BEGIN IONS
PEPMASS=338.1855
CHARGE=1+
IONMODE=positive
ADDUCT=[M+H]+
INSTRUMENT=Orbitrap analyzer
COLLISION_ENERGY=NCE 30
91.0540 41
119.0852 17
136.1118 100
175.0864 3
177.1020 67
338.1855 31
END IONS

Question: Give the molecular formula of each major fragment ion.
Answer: 177.1020 C10H13N2O+; 136.1118 C9H14N+; 91.0540 C7H7+
Question: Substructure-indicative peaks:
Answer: 91.0540 = benzyl/tropylium
Question: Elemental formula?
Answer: C20H23N3O2
Question: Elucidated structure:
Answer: CCN1C(=O)Cc2cc(NC(=O)NCCCc3ccccc3)ccc21
